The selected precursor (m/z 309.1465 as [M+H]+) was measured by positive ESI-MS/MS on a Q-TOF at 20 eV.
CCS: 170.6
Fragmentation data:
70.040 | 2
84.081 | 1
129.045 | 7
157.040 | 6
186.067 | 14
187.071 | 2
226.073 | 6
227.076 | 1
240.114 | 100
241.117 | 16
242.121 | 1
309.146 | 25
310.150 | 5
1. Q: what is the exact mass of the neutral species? 308.1386
2. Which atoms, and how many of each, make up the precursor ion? C16H17N6O+
3. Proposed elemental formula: C16H16N6O
4. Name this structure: 2-[4-(1H-1,2,4-triazol-1-yl)piperidine-1-carbonyl]quinoxaline
5. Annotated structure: O=C(c1cnc2ccccc2n1)N1CCC(n2cncn2)CC1
